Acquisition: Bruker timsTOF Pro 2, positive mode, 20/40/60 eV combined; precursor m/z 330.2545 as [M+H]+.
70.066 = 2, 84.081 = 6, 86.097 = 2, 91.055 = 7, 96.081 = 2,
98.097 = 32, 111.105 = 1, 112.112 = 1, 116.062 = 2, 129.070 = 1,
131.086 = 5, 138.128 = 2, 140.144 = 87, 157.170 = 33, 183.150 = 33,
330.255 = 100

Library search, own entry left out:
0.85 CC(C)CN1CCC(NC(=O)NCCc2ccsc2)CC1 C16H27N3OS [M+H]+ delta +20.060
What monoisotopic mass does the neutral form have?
329.2467
Empirical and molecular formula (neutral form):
C20H31N3O
Molecular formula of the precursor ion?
C20H32N3O+
Major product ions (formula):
183.150 C10H19N2O+, 157.170 C9H21N2+, 140.144 C9H18N+, 98.097 C6H12N+, 91.055 C7H7+
Going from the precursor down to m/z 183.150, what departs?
C10H13N
Characteristic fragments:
91.055 = benzyl/tropylium; 84.081 = tetrahydropyridinium (piperidine type)
Structure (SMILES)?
CCCCN1CCC(NC(=O)NC2CC(c3ccccc3)C2)CC1
Compound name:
1-(1-butylpiperidin-4-yl)-3-(3-phenylcyclobutyl)urea
